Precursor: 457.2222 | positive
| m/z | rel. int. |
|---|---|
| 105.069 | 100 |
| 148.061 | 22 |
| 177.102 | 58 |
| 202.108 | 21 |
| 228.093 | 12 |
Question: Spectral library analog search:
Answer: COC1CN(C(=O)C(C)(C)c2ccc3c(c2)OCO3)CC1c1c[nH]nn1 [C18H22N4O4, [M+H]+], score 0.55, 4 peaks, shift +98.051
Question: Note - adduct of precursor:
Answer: [M+H]+
Question: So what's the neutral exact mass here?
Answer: 456.2161
Question: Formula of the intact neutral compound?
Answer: C27H28N4O3
Question: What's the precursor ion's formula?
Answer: C27H29N4O3+
Question: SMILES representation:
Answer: Cc1ccc(CNC(=O)c2cccc(CNC(=O)Nc3ccc4c(c3)CCC(=O)N4C)c2)cc1
Question: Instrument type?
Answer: Orbitrap ID-X
Question: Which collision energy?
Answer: NCE 45%
